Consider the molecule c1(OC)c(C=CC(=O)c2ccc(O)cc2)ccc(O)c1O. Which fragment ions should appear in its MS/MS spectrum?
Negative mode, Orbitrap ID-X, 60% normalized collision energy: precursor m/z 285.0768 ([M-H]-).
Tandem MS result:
93.034 [12.4] = C6H5O- / 121.029 [43.6] = C7H5O2- / 149.024 [61.5] = C8H5O3- / 150.032 [100.0] = C8H6O3- / 177.019 [5.8] = C9H5O4-
